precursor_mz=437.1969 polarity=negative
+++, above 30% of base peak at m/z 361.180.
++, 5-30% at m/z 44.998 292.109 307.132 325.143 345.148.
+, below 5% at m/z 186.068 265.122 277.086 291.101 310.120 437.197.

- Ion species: [M+HCOO]-
- Molecular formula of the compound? C22H29FO5
- Give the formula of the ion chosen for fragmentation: C23H30FO7-
- What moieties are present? ketone, alcohol, steroid-type tetracycle
- What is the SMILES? CC1CC2C3CCC4=CC(=O)C=CC4(C)C3(F)C(O)CC2(C)C1(O)C(=O)CO
- MS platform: Orbitrap ID-X
- CE: NCE 20/30/60 merged
